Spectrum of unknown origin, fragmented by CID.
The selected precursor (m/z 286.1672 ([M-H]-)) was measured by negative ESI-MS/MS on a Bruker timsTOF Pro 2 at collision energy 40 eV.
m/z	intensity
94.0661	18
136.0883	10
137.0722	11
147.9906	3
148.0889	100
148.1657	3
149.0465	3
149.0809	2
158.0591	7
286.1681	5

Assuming [M-H]-, what neutral mass results? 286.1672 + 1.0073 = 287.1745 Da.
10 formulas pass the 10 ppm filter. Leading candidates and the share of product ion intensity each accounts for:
C15H21N5O -0.5 ppm, 95%
C14H25NO5 +4.2 ppm, 85%
C12H22FN5O2 -4.4 ppm, 88%
C13H26N3O2P -6.2 ppm, 90%
C14H26ClN3O -6.8 ppm, 90%
m/z 158.0591 -> C10H8NO- (from C15H21N5O); no match within C13H26N3O2P.
Assigned: C15H21N5O; ppm error -0.5; rings + double bonds 8.
Product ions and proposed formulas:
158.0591 C10H8NO-, loss of C5H12N4
148.0889 C8H10N3-, loss of C7H10N2O
137.0722 C7H9N2O-, loss of C8H11N3
136.0883 C7H10N3-, loss of C8H10N2O
94.0661 C6H8N-, loss of C9H12N4O
Rough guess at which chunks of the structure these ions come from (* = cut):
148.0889 *CCCCC(*)c1n[nH]c(C)n1
137.0722 *N(*)C(=O)c1c(C)ccn1C
136.0883 *CCCC(*)c1n[nH]c(C)n1
94.0661 *c1c(C)ccn1C
Structure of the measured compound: 1-(1,3-dimethyl-1H-pyrrole-2-carbonyl)-2-(5-methyl-1H-1,2,4-triazol-3-yl)piperidine, C15H21N5O, Cc1nc(C2CCCCN2C(=O)c2c(C)ccn2C)n[nH]1.
